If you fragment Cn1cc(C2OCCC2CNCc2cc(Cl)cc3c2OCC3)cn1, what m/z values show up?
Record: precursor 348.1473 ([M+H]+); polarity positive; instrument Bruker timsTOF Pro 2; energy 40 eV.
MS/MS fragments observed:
BEGIN PEAKS
103.0548, 2
139.0317, 8
153.1032, 14
167.0268, 100
END PEAKS
